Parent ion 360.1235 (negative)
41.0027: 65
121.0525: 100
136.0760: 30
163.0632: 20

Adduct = [M+Cl]-
Candidate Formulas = C17H19N5O2 (+0.7 ppm), C17H27NOS2 (+2.1 ppm), C9H23N7O4S (+2.7 ppm); 16 CHNOPSFCl formulas within 5 ppm
Formula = C17H19N5O2
Precursor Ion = C17H19ClN5O2-
Fragments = 41.0027 C2HO-
Smiles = N(C(=O)CCNc1cnc2cnccn12)c1ccc(OC)cc1C
Name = 3-({IMIDAZO[1,2-A]PYRAZIN-3-YL}AMINO)-N-(4-METHOXY-2-METHYLPHENYL)PROPANAMIDE
Instrument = Orbitrap ID-X
Collision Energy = 60% (normalized)
